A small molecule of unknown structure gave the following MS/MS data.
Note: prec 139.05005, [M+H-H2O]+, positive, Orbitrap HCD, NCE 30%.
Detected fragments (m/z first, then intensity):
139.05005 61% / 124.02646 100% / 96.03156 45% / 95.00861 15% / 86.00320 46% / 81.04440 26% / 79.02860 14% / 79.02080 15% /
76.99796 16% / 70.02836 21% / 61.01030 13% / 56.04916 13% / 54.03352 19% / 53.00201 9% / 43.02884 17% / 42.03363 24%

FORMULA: C6H8N2O3
SMILES: O(C)c1cc(C(=O)O)nn1C
